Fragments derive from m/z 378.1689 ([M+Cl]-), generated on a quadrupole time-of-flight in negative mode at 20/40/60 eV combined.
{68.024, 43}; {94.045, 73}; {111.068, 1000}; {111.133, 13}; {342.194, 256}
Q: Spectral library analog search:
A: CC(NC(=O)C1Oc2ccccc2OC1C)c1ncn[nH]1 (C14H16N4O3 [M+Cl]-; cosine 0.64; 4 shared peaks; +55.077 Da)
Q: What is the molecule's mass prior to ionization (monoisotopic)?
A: 343.2008
Q: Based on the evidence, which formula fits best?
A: C18H25N5O2
Q: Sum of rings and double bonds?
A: 9
Q: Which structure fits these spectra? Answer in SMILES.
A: CC(NC(=O)NCc1ccc(OC2CCCCC2)cc1)c1nc[nH]n1
